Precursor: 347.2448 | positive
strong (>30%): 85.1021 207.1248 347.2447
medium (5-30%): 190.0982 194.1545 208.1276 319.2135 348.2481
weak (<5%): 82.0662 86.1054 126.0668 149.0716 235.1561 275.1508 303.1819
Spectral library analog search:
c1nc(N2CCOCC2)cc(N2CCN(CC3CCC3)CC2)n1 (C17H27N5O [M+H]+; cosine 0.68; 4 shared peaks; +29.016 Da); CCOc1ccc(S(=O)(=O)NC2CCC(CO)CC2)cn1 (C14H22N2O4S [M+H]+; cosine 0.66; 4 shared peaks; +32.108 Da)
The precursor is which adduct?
[M+H]+
Deduce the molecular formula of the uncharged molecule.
C19H30N4O2
Assign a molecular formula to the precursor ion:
C19H31N4O2+
Structural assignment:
CCOc1cc(N2CC3CC2CN3C(=O)C(C)(CC)CC)nc(C)n1
Instrument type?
Bruker timsTOF Pro 2
Which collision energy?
40 eV
Collision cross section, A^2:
189.9
